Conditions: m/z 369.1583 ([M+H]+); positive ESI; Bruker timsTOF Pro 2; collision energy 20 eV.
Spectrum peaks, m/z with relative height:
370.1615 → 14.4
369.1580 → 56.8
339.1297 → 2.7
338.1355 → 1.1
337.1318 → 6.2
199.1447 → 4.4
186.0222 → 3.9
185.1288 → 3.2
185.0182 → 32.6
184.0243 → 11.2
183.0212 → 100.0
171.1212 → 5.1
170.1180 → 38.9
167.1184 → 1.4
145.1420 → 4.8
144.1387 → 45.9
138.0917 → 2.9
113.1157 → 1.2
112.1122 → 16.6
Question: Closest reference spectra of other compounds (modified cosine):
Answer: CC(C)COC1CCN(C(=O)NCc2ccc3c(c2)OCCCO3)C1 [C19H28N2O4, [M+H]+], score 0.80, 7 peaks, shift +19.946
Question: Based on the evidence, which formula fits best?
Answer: C18H25ClN2O4
Question: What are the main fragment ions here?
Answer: 337.1318 C17H22ClN2O3+, 199.1447 C10H19N2O2+, 185.1288 C9H17N2O2+, 183.0212 C9H8ClO2+, 170.1180 C9H16NO2+, 144.1387 C8H18NO+, 112.1122 C7H14N+
Question: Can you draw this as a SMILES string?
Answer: COC1CCN(C(=O)NCc2cc(Cl)c3c(c2)OCCO3)CC1(C)C
